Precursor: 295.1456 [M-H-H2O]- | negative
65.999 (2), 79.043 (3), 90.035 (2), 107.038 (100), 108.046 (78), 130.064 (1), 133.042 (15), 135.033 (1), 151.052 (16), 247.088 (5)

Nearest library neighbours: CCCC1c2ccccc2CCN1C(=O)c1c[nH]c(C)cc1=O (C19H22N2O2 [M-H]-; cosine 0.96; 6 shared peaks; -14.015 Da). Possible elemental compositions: C18H22N2O3 (+1.3 ppm), C15H29ClF2S (-3.9 ppm), C16H21F3N2O (+9.0 ppm); 36 CHNOPSFCl formulas within 10 ppm. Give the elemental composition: C18H22N2O3. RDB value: 9. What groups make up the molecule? amide; benzene ring; piperidine. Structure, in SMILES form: C1CC(Oc2ccc(C)c(C)c2)CCN1C(=O)c1cc(C)no1. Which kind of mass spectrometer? Bruker timsTOF Pro 2. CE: 60 eV. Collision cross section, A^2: 173.4.
